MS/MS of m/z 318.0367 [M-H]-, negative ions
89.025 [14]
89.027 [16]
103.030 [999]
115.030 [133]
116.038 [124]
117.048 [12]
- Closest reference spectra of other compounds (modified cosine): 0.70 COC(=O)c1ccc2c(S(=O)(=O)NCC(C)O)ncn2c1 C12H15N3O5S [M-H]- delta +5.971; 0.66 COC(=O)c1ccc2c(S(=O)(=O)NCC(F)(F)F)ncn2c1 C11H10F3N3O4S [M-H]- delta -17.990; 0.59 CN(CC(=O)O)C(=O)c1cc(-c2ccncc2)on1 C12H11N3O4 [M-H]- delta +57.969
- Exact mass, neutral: 319.0438
- From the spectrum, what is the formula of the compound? C11H11F2N3O4S
- Major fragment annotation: 116.038 C7H4N2-; 115.030 C7H3N2-
- Substructures: ester, methoxy, sulfonamide, pyridine, imidazole
- Compound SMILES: COC(=O)c1ccc2c(S(=O)(=O)NCC(F)F)ncn2c1
- Which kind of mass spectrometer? Bruker timsTOF Pro 2
- Energy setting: 60 eV
- CCS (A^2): 170.2
